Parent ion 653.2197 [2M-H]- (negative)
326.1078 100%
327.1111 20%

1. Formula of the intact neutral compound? C15H21NO5S
2. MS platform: Bruker timsTOF Pro 2
3. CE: 20 eV
4. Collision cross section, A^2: 247.7
